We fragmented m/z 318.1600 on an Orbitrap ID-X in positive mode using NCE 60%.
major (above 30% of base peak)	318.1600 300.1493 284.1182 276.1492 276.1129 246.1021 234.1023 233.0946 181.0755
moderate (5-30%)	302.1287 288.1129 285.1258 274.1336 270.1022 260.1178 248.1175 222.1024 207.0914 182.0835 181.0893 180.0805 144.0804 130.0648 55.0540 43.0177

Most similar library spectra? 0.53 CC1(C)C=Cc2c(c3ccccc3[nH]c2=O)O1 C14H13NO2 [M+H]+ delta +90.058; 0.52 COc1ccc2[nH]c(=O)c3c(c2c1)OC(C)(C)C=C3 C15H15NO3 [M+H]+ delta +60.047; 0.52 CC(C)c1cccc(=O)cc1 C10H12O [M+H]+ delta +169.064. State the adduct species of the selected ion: [M+H]+. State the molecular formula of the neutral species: C20H19N3O. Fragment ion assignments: 300.1493 C20H18N3+, 288.1129 C18H14N3O+, 284.1182 C19H14N3+, 276.1492 C18H18N3+, 276.1129 C17H14N3O+, 246.1021 C16H12N3+, 234.1023 C15H12N3+, 181.0755 C12H9N2+. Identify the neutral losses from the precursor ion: H2O (water) to 300.1493. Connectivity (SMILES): CC1(C)CC(=O)c2c(nn(-c3ccccc3)c2-c2cccnc2)C1. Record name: 6,6-dimethyl-2-phenyl-3-(3-pyridinyl)-2,5,6,7-tetrahydro-4H-indazol-4-one.
